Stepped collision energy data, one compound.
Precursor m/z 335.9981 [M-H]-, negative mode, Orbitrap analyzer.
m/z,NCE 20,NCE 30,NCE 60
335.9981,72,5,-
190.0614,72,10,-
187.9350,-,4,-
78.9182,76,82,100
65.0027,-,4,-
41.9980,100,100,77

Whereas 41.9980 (CNO-) is the most intense fragment under gentle conditions, 78.9182 (Br-) prevails under harsh ones.
FRAGMENTS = 190.0614 C9H8N3O2-, 78.9182 Br-, 41.9980 CNO-
FORMULA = C13H12BrN3O3
NAME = N-(2-{[(5-bromofuran-2-yl)carbonyl]amino}ethyl)pyridine-3-carboxamide
SMILES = O=C(NCCNC(=O)c1ccc(Br)o1)c1cccnc1
